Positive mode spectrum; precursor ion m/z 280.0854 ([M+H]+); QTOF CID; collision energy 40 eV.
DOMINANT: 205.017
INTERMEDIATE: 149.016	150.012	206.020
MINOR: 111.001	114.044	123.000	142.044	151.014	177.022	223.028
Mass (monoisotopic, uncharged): 279.0775. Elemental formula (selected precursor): C13H15ClN3O2+. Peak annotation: 205.017 C10H6ClN2O+. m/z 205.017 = C10H6ClN2O+. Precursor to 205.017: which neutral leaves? C3H9NO. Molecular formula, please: C13H14ClN3O2. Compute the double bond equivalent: 8. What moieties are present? amide; alcohol; benzene ring; pyrazole; aryl chloride. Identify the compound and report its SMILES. CN(CCO)C(=O)c1cc(-c2ccccc2Cl)[nH]n1. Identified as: 5-(2-chlorophenyl)-N-(2-hydroxyethyl)-N-methyl-1H-pyrazole-3-carboxamide.
